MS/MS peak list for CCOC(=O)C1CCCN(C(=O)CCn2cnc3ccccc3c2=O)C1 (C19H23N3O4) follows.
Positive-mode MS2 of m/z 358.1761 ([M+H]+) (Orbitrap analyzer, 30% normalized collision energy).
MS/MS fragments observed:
112.0754/5 <C6H10NO+>
147.0550/28 <C8H7N2O+>
156.1016/6 <C8H14NO2+>
158.1174/9 <C8H16NO2+>
166.0860/15 <C9H12NO2+>
201.0656/88 <C11H9N2O2+>
212.1280/100 <C11H18NO3+>
